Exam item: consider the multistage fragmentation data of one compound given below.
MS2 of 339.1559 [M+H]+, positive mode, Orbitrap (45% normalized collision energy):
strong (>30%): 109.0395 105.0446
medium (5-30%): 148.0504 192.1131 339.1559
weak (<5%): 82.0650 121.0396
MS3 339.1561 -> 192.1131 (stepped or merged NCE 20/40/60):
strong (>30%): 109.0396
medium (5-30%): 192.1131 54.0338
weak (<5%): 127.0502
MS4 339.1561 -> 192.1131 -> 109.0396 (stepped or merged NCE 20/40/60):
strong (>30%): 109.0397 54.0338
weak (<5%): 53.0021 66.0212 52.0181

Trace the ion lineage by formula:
C17H19N6O2+ -(C7H5N3O)-> C10H14N3O+ -(C5H9N)-> C5H5N2O+
Question: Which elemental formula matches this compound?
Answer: C17H18N6O2
Question: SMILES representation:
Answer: Cn1nccc1C(=O)N1CCCCC1c1nc(-c2ccncc2)no1
Question: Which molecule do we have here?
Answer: 4-{5-[1-(1-METHYL-1H-PYRAZOLE-5-CARBONYL)PIPERIDIN-2-YL]-1,2,4-OXADIAZOL-3-YL}PYRIDINE
